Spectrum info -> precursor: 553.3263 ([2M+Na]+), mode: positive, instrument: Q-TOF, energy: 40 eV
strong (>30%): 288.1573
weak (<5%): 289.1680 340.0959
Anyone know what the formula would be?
C15H23NO3
